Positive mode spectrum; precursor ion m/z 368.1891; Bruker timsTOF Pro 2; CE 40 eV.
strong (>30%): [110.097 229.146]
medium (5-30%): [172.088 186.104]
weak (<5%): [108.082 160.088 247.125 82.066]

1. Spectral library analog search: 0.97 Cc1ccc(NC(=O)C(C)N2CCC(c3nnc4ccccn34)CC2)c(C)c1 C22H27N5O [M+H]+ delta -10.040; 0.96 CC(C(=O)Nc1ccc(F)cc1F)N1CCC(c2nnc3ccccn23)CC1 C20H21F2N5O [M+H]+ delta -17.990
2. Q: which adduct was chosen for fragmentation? [M+H]+
3. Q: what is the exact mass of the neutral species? 367.1808
4. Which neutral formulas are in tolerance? C17H23F2N5O2 (-0.4 ppm), C19H27ClFN3O (-2.3 ppm), C20H22FN5O (+2.7 ppm), C9H24F3N7O5 (+7.4 ppm), C19H30ClN3S (-8.4 ppm); 47 CHNOPSFCl formulas within 10 ppm
5. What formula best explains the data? C20H22FN5O
6. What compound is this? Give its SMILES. CC(C(=O)Nc1cccc(F)c1)N1CCC(c2nnc3ccccn23)CC1
